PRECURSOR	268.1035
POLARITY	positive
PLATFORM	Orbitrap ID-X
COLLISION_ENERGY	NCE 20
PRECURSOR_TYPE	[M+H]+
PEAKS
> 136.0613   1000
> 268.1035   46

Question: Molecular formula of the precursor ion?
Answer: C10H14N5O4+
Question: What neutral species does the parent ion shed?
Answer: C5H8O4 (an anhydropentose) to 136.0613
Question: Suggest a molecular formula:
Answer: C10H13N5O4
Question: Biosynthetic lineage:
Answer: Carbohydrates; Nucleosides; Purine nucleos(t)ides
Question: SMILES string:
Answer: Nc1ncnc2c1ncn2C1OC(CO)C(O)C1O
Question: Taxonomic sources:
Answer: Crocus sativus, Ophiocordyceps sinensis, Panax ginseng and 57 more
